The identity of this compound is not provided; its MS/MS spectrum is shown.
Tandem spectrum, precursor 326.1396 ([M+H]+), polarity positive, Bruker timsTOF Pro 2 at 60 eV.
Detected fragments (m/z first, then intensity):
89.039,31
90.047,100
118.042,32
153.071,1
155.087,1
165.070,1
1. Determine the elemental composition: C19H19NO4
2. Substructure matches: carboxylic acid, amide, benzene ring, pyrrolidine
3. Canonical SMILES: O=C(O)C1CCCN1C(=O)c1ccc(COc2ccccc2)cc1
